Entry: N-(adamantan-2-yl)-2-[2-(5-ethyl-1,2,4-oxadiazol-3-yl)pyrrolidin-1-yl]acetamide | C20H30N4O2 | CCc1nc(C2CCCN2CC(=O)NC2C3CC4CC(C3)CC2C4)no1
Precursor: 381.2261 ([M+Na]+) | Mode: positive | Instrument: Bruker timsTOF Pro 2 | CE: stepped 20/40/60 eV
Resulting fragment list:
Ion m/z | relative abundance | Annotation
82.0653 | 131 | C5H8N+
93.0705 | 115 | C7H9+
135.1175 | 822 | C10H15+
261.1959 | 808 | C16H25N2O+
381.2267 | 1000 | C20H30N4NaO2+
Ion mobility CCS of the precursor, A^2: 201.7
